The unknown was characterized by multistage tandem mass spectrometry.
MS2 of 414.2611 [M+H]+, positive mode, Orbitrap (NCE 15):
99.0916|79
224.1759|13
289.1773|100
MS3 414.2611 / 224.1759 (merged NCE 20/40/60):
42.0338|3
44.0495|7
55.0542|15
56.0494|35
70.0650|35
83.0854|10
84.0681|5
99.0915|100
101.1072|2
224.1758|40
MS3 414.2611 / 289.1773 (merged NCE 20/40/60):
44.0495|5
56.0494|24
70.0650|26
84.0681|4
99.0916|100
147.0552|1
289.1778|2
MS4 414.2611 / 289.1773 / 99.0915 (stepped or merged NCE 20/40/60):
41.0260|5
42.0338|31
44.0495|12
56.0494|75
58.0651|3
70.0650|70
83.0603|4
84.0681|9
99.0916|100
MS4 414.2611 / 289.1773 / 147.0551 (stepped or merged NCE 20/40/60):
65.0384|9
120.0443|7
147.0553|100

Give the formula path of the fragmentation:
C21H32N7O2+, minus C9H10N4O gives C12H22N3O+
C21H32N7O2+, minus C7H11NO gives C14H21N6O+, minus C9H10N4O gives C5H11N2+
{"formula": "C21H31N7O2", "smiles": "CCOc1ccc(-n2nnnc2CN2CCN(C(=O)NC3CCCCC3)CC2)cc1"}
